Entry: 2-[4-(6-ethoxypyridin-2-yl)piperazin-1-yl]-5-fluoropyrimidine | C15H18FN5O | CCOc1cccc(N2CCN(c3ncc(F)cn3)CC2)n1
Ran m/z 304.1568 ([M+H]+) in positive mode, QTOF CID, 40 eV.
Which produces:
94.029 / 0.079 = C5H4NO+; 113.051 / 0.071; 119.061 / 0.053 = C7H7N2+; 123.055 / 0.065 = C6H7N2O+; 135.056 / 0.066 = C7H7N2O+; 137.071 / 0.845 = C7H9N2O+; 140.062 / 1.000 = C6H7FN3+; 163.087 / 0.065 = C9H11N2O+;
166.078 / 0.122 = C8H9FN3+; 276.125 / 0.059 = C13H15FN5O+
